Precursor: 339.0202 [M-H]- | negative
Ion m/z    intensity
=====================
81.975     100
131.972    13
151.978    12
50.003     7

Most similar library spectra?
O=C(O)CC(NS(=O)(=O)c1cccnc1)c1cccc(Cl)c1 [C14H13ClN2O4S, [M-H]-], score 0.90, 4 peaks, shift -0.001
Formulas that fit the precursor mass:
C10H11F3N4O2S2 (-0.2 ppm), C10H11F2N2O7P (+0.8 ppm), C12H6F6N2O3 (-2.3 ppm), C8H12ClF3N2O7 (-3.0 ppm), C14H10ClFN2O5 (+3.7 ppm); 67 CHNOPSFCl formulas within 5 ppm
Formula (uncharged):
C10H11F3N4O2S2
The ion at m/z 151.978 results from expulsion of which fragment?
C6H9N3O2S
Ring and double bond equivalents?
6
Output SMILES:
c1(S(=O)(=O)NCc2nc(C(F)(F)F)cs2)c(C)cnn1C
MS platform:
Orbitrap ID-X
CE:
NCE 60%
